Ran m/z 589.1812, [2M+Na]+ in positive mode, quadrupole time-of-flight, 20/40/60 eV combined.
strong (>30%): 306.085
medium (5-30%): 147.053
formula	C15H13N3O3
name	2-(1,2-benzoxazol-3-yl)-N-(3-methoxypyridin-2-yl)acetamide
smiles	n1cccc(OC)c1NC(=O)Cc1noc2ccccc12
